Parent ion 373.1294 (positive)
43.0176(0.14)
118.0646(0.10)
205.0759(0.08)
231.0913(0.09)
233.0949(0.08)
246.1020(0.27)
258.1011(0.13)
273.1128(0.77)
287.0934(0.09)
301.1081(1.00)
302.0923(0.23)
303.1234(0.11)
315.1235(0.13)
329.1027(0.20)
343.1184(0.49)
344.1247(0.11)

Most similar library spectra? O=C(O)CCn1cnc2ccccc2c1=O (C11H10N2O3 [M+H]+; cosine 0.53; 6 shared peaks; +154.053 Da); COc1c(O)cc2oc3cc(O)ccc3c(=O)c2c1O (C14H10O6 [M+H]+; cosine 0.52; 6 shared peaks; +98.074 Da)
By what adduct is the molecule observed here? [M+H]+
Neutral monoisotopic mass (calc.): 372.1222
Which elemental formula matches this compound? C21H16N4O3
What's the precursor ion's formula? C21H17N4O3+
Assigned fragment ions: 343.1184 C20H15N4O2+, 329.1027 C19H13N4O2+, 301.1081 C18H13N4O+, 273.1128 C17H13N4+, 246.1020 C16H12N3+
How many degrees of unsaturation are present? 16
Tentative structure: CC(=O)c1oc2nc3c(c(C)nn3-c3ccccc3)c(-c3ccco3)c2c1N
MS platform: Orbitrap ID-X
Which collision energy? NCE 60%
